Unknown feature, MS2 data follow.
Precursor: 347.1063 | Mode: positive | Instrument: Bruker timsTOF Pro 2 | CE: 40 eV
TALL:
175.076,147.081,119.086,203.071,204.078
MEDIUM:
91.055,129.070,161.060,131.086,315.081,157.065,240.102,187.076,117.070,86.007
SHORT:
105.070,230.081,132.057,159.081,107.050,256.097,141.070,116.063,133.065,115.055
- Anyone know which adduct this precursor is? [M+H]+
- Based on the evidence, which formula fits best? C17H18N2O4S
- Does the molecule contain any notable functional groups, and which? methoxy, benzene ring
- Structure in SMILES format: COCCc1nsc(Oc2ccc3c(C(C)C)cc(=O)oc3c2)n1
